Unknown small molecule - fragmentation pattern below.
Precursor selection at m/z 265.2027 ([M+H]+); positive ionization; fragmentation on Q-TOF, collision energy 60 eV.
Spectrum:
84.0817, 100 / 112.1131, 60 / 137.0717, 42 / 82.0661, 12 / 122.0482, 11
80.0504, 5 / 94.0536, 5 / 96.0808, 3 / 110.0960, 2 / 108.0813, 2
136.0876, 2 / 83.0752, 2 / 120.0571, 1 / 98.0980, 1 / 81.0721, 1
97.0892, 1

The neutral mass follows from [M+H]+ as 265.2027 - 1.0073 = 264.1954 Da.
Only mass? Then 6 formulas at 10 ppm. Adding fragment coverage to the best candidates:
C14H24N4O +1.6 ppm, 97%
C11H25FN4O2 -2.8 ppm, 65%
C12H29N2O2P -4.7 ppm, 64%
C7H21FN10 +7.4 ppm, 70%
Checked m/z 137.0717 again - fits C7H9N2O+ under C14H24N4O, nothing fits under C7H21FN10.
Fragment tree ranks C14H24N4O first (+1.6 ppm, RDBE 5).
Diagnostic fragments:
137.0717 C7H9N2O+, loss of C7H16N2
122.0482 C6H6N2O+, loss of C8H19N2
112.1131 C7H14N+, loss of C7H11N3O
94.0536 C5H6N2+, loss of C9H19N2O
84.0817 C5H10N+, loss of C9H15N3O; tetrahydropyridinium (piperidine type)
82.0661 C5H8N+, loss of C9H17N3O
80.0504 C5H6N+, loss of C9H19N3O
Identified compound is N-(1-ethylpiperidin-3-yl)-5-(propan-2-yl)-1H-pyrazole-3-carboxamide; C14H24N4O; CCN1CCCC(NC(=O)c2cc(C(C)C)[nH]n2)C1
